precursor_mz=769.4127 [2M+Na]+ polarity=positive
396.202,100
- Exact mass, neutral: 373.2114
- Which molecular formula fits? C19H27N5O3
- Label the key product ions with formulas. 396.202 C19H27N5NaO3+
- Instrument: Bruker timsTOF Pro 2
- CE: 40 eV
- CCS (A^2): 272.4
